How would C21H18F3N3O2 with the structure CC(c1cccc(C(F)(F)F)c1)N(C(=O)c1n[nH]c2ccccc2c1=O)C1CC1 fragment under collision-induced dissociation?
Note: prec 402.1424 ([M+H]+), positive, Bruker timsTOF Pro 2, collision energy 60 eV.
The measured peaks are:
89.0386 84
90.0338 193 C6H4N+
117.0450 219 C7H5N2+
133.0453 162 C9H6F+
145.0401 999 C8H5N2O+
153.0515 92 C9H7F2+
173.0348 138 C9H5N2O2+
CCS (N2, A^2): 190.1
